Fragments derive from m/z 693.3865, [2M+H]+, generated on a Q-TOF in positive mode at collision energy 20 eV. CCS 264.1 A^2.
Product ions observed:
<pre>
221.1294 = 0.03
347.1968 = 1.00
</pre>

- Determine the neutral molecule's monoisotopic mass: 346.1893
- Give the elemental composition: C19H26N2O4
- Precursor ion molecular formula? C38H53N4O8+
- Formula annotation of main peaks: 347.1968 C19H27N2O4+, 221.1294 C12H17N2O2+
- Compound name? 2-(oxan-2-yl)-N-(3,3,5-trimethyl-4-oxo-2,3,4,5-tetrahydro-1,5-benzoxazepin-7-yl)acetamide
- Give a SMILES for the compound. CN1C(=O)C(C)(C)COc2ccc(NC(=O)CC3CCCCO3)cc21
